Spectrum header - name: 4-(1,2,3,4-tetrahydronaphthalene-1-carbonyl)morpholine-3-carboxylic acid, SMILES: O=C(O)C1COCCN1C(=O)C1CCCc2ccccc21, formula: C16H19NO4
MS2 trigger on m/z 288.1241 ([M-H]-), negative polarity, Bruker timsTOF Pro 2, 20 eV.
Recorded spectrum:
288.1247  220 "C16H18NO4-",
244.1343  187 "C15H18NO2-",
175.0759  991 "C11H11O2-",
131.0864  775 "C10H11-",
130.0506  999 "C5H8NO3-",
86.0601  34 "C4H8NO-"
